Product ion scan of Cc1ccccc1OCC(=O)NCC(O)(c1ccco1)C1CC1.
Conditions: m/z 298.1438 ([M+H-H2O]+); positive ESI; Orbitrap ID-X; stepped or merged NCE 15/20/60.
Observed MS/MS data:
m 5-30%: 93.070 [C7H9+],105.070 [C8H9+],109.065 [C7H9O+],134.096 [C9H12N+],150.091 [C9H12NO+],191.094 [C11H13NO2+],270.149 [C17H20NO2+]
s >30%: 91.054 [C7H7+],121.065 [C8H9O+],133.065 [C9H9O+],162.091 [C10H12NO+],298.144 [C18H20NO3+]
